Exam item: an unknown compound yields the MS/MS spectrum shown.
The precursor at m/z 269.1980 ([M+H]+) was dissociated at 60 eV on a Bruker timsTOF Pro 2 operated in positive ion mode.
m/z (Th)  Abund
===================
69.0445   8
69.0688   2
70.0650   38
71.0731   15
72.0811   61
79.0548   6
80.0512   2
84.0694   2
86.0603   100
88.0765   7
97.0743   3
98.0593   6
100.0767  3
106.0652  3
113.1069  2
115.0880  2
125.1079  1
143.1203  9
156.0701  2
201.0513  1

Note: [M+H]+ assumed; M = 269.1980 - 1.0073 = 268.1907 Da.
3 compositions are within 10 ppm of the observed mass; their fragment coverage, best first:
C13H24N4O2 +3.0 ppm, 96%
C10H25FN4O3 -1.3 ppm, 31%
C8H25ClN8 +6.2 ppm, 30%
The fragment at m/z 143.1203 argues against C10H25FN4O3, since only C13H24N4O2 gives a fit, namely C7H15N2O+.
Preferred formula C13H24N4O2 -- +3.0 ppm, RDBE 4, strongest fragment support.
Sub-formulas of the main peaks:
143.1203 C7H15N2O+, loss of C6H10N2O
100.0767 C5H10NO+, loss of C8H15N3O
98.0593 C5H8NO+, loss of C8H17N3O
88.0765 C4H10NO+, loss of C9H15N3O
86.0603 C4H8NO+, loss of C9H17N3O
72.0811 C4H10N+, loss of C9H15N3O2
71.0731 C4H9N+, loss of C9H16N3O2
70.0650 C4H8N+, loss of C9H17N3O2
69.0445 C3H5N2+, loss of C10H20N2O2
For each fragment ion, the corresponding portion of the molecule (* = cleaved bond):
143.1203 *CN(CC)CC(=O)NCC
100.0767 *CN(CC)CC(*)=O
98.0593 *CN(CC)CC(*)=O
88.0765 *CC(=O)NCC
Formula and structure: C13H24N4O2; CCNC(=O)CN(CC)Cc1nnc(C(C)(C)C)o1
